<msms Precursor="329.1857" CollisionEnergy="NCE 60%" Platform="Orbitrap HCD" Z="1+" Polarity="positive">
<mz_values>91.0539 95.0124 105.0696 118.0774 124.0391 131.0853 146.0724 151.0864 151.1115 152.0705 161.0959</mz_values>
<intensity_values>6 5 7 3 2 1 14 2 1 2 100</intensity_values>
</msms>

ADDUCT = [M+H]+
FORMULA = C19H24N2O3
SMILES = CC(C)(C)c1ccc(C(=O)NCCCNC(=O)c2ccco2)cc1
